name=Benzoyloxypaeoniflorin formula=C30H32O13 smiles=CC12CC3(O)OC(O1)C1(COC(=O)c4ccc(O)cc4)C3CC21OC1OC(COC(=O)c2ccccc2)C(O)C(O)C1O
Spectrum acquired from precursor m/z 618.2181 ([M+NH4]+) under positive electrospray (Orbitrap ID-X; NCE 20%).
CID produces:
# over 30%
179.070 [C10H11O3+]; 249.076 [C13H13O5+]; 267.086 [C13H15O6+]
# 5 to 30%
105.033 [C7H5O+]; 127.039 [C6H7O3+]
# up to 5%
123.044 [C7H7O2+]; 135.080 [C9H11O+]; 145.049 [C6H9O4+]; 151.075 [C9H11O2+]; 161.060 [C10H9O2+]; 231.065 [C13H11O4+]; 427.137 [C23H23O8+]; 445.151
